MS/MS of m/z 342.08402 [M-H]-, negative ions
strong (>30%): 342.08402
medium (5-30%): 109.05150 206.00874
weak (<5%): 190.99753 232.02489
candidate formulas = C13H15F2N5O2S (-0.5 ppm), C14H21Cl2F2NO2 (-1.3 ppm), C10H16F3N5O3S (-3.8 ppm), C12H14FN5O6 (-4.4 ppm); 39 CHNOPSFCl formulas within 5 ppm
formula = C13H15F2N5O2S
fragments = 206.00874 C7H6F2NO2S-; 109.05150 C4H5N4-
smiles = O=S(=O)(c1cccc(C(F)F)c1)N1CCN(c2ncn[nH]2)CC1
instrument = Orbitrap ID-X
collision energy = NCE 20%
